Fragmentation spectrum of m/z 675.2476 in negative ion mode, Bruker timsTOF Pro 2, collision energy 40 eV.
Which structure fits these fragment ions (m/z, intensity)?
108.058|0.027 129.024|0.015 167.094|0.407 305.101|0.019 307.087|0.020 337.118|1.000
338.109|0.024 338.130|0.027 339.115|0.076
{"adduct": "[2M-H]-", "formula": "C14H19ClN6O2", "precursor_ion": "C28H37Cl2N12O4-", "fragments": "337.118 C14H18ClN6O2-; 167.094 C7H11N4O-", "smiles": "COC1CC(c2ncn[nH]2)N(C(=O)Cn2nc(C)c(Cl)c2C)C1"}
